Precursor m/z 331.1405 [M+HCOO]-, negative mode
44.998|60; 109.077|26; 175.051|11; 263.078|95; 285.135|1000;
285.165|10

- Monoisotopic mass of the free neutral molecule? 286.1430
- Formula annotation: C15H18N4O2
- The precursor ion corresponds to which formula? C16H19N4O4-
- Fragment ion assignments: 285.135 C15H17N4O2-
- Structural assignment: Cc1ccc(C(N)=O)cc1NC(=O)c1cnn(C(C)C)c1
- Which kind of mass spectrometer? Orbitrap ID-X
- Which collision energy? 20% (normalized)
